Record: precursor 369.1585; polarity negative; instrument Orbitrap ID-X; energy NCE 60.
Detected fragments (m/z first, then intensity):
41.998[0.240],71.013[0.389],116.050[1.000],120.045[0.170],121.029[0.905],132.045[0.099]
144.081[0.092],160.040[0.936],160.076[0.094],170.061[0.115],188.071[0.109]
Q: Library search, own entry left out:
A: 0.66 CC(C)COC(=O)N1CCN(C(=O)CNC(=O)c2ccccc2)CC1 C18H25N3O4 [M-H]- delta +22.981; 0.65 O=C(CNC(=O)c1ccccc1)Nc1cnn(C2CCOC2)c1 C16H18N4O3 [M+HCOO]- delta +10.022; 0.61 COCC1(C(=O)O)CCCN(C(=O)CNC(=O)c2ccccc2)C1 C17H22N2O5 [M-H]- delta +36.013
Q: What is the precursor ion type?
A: [M+Cl]-
Q: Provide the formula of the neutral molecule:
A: C18H26N2O4
Q: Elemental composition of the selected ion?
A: C18H26ClN2O4-
Q: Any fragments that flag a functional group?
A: 41.998 = cyanate
Q: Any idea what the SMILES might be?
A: c1cccc(C(=O)NC(CCC(=O)O)C(=O)N(CCC)CCC)c1
Q: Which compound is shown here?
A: proglumide
